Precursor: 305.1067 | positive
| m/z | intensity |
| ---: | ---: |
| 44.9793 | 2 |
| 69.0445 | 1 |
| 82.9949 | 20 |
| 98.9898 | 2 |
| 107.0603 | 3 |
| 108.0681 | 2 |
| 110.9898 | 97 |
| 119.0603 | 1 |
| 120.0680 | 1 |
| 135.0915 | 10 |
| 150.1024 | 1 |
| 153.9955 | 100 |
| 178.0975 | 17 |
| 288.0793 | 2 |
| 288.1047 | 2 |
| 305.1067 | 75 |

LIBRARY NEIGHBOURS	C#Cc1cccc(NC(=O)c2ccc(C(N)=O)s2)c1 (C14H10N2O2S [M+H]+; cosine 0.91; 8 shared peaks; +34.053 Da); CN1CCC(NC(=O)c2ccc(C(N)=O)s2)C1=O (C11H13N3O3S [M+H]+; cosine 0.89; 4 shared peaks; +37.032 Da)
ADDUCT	[M+H]+
CANDIDATE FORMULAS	C14H16N4O2S (+0.1 ppm), C22H12N2 (-2.1 ppm), C12H23Cl2FO3 (-4.6 ppm); 26 CHNOPSFCl formulas within 5 ppm
FORMULA	C14H16N4O2S
SMILES	NC(=O)c1ccc(C(=O)N2CCC(c3ncc[nH]3)CC2)s1
INSTRUMENT	Orbitrap ID-X, MSn scans merged into one pseudo-MS2
COLLISION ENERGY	merged NCE 20/40/45/60
